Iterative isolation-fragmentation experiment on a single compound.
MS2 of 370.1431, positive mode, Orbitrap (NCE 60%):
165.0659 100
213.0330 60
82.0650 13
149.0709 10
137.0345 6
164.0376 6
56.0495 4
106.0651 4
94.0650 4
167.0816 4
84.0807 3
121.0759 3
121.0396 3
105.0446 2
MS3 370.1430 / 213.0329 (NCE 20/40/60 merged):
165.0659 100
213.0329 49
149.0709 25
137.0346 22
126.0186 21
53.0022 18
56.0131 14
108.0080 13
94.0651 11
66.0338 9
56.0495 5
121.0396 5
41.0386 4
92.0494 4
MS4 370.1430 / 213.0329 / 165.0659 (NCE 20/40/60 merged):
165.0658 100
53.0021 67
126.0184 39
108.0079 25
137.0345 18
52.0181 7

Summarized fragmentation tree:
C16H24N3O5S+, minus C8H15NO2 gives C8H9N2O3S+, minus OS gives C8H9N2O2+
Which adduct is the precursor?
[M+H]+
Neutral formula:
C16H23N3O5S
Structure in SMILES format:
CCOC(=O)C1CCN(S(=O)(=O)c2cc3n(c2)CCCNC3=O)CC1
Record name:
ETHYL 1-({1-OXO-1H,2H,3H,4H,5H-PYRROLO[1,2-A][1,4]DIAZEPIN-8-YL}SULFONYL)PIPERIDINE-4-CARBOXYLATE
